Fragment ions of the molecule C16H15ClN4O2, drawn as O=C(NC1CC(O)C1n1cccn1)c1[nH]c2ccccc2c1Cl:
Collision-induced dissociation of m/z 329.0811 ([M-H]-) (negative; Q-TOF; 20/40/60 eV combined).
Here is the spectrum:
150.006 10
150.012 76
219.032 22
311.065 9
329.080 100
